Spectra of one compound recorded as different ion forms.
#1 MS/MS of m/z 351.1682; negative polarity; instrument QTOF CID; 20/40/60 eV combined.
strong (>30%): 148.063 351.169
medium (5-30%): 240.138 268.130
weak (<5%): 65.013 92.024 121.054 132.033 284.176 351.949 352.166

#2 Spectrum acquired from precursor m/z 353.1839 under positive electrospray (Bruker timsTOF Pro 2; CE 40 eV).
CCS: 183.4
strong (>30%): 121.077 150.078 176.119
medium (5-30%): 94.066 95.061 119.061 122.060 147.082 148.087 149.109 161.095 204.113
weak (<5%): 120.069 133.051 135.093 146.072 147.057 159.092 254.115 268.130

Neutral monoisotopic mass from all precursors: 352.1755 from 351.1682 as [M-H]-; 352.1766 from 353.1839 as [M+H]+.
formula	C17H20N8O
fragments	from the [M-H]- precursor, 268.130 C13H14N7-, 148.063 C6H6N5-, 65.013 C3HN2-
smiles	Cn1nccc1C1C(Nc2ncnc3c2cnn3C)CC(=O)N1C1CC1
